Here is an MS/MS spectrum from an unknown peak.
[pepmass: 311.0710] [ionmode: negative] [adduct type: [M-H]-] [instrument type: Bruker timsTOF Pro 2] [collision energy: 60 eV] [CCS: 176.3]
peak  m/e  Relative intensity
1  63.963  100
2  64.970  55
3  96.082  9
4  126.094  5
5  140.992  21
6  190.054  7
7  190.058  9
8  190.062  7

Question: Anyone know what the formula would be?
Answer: C13H16N2O5S
Question: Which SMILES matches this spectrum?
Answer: CC12COCC1CN(S(=O)(=O)c1ccc(C(=O)O)nc1)C2
Question: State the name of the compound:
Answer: 5-({3a-methyl-hexahydro-1H-furo[3,4-c]pyrrol-5-yl}sulfonyl)pyridine-2-carboxylic acid
